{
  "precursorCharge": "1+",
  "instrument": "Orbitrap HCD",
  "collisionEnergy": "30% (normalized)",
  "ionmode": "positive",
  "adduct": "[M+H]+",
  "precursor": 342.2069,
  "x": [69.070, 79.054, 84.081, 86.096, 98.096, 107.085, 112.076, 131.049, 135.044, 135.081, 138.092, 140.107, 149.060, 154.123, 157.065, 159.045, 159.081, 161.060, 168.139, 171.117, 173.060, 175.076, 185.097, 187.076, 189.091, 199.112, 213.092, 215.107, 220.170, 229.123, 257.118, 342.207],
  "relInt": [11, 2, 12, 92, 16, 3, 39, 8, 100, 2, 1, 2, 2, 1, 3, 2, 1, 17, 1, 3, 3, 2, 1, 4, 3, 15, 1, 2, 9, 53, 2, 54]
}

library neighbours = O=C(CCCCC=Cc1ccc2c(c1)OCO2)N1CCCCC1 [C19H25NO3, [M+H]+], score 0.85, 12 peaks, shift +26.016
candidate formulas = C13H29ClFN5O2 (+0.7 ppm), C12H29FN5O3P (+1.2 ppm), C21H27NO3 (+1.6 ppm), C19H29F2NS (+2.2 ppm), C11H28FN7O2S (-3.8 ppm); 14 CHNOPSFCl formulas within 5 ppm
formula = C21H27NO3
class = Organoheterocyclic compounds > Benzodioxoles
np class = Alkaloids / Lysine alkaloids / Piperidine alkaloids
smiles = N1(C(=O)C=CCCCCC=Cc2ccc3c(c2)OCO3)CCCCC1
name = Pipernonaline
reported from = Piper longum, Piper retrofractum, Piper nigrum, Piper pedicellatum
